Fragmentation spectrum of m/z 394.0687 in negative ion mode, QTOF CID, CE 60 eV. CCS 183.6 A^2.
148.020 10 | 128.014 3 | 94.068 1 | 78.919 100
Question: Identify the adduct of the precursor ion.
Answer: [M-H]-
Question: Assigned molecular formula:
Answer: C16H19BrFN5O
Question: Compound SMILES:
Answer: O=C(NCc1cc(F)ccc1Br)N1CCCC(Cn2ccnn2)C1
